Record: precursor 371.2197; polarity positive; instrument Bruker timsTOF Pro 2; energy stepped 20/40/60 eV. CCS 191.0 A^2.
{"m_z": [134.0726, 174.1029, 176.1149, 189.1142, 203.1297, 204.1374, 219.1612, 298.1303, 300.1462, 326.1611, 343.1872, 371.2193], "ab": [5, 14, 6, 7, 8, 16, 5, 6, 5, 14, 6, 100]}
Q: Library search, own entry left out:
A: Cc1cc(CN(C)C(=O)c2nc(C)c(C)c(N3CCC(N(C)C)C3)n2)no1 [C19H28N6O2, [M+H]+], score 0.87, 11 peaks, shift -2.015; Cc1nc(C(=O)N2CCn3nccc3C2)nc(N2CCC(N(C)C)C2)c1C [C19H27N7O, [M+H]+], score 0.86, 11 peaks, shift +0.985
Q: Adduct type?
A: [M+H]+
Q: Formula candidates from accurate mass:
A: C19H26N6O2 (+1.9 ppm), C15H34N2O6S (-3.6 ppm), C19H31FN2O2S (+9.2 ppm); 50 CHNOPSFCl formulas within 10 ppm
Q: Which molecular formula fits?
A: C19H26N6O2
Q: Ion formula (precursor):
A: C19H27N6O2+
Q: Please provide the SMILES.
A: C1c2conc2CCN1C(=O)c1nc(C)c(C)c(N2CCC(N(C)C)C2)n1
